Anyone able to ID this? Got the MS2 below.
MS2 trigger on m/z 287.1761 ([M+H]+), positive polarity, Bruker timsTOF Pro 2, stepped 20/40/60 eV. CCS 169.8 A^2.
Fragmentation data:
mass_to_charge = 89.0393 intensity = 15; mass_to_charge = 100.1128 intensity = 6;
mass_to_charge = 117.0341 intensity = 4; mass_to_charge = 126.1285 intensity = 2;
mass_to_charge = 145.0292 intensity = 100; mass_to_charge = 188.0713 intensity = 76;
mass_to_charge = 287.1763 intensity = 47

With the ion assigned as [M+H]+, the free molecule has mass 287.1761 - 1.0073 = 286.1688.
Of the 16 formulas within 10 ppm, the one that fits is C17H22N2O2 (+2.4 ppm, RDBE 8).
So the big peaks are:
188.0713 C11H10NO2+, loss of C6H13N
145.0292 C9H5O2+, loss of C8H18N2
117.0341 C8H5O+, loss of C9H18N2O
100.1128 C6H14N+, loss of C11H9NO2
89.0393 C7H5+, loss of C10H18N2O2
Taken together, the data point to c1ccc2occ(C(=O)NCCN3CCCCC3C)c2c1 (C17H22N2O2).
